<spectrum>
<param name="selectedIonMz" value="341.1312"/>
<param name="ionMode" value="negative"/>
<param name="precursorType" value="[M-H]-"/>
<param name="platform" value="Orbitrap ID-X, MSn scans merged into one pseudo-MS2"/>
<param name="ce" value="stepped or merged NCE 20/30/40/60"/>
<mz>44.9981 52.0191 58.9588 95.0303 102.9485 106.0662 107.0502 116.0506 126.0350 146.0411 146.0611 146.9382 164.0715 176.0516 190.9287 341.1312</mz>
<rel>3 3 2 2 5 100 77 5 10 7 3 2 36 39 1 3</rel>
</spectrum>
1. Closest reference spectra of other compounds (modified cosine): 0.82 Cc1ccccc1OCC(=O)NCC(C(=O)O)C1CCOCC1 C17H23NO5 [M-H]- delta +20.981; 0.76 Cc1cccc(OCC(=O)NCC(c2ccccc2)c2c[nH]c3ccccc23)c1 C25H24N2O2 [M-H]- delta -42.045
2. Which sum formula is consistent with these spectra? C19H19FN2O3
3. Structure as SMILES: C1(=O)CC(NC(=O)COc2ccccc2C)CN1c1ccc(F)cc1
